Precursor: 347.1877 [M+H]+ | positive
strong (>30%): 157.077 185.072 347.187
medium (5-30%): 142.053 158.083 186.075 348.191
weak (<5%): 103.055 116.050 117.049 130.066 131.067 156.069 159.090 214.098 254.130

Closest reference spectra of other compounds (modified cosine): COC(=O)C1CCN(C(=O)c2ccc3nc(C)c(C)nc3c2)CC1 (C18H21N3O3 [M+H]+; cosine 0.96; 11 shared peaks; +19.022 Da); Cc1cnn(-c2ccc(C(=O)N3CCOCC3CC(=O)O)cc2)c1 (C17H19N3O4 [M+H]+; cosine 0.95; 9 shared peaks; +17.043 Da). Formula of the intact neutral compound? C21H22N4O. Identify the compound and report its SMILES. Cc1nc2ccc(C(=O)N3CCC(Nc4ccccc4)C3)cc2nc1C. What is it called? 1-(2,3-dimethylquinoxaline-6-carbonyl)-N-phenylpyrrolidin-3-amine. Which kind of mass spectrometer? Bruker timsTOF Pro 2. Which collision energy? stepped 20/40/60 eV. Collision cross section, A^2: 178.1.
